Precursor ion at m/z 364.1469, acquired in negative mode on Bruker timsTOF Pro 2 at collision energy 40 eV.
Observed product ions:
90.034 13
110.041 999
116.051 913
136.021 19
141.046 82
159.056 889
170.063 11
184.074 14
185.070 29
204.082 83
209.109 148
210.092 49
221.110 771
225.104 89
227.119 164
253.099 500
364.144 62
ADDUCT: [M-H]-
FORMULA: C21H20FN3O2
GROUPS: amide, benzene ring, indole, piperidine, aryl fluoride
SMILES: O=C(Nc1ccc(F)cc1)C1CCN(C(=O)c2cc3ccccc3[nH]2)CC1
